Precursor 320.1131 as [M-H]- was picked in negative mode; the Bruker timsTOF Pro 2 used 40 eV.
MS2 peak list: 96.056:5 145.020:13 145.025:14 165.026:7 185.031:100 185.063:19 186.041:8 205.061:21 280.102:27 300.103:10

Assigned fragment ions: 300.103 C15H12F2N5-; 186.041 C8H5F3N2-; 185.031 C8H4F3N2-; 145.025 C7H4F3-; 145.020 C8H2FN2-. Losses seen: FH (hydrogen fluoride) to 300.103. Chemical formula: C15H14F3N5. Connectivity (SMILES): Cc1nc2n(n1)CC(Nc1ccc(C(F)(F)F)c(C#N)c1)CC2.
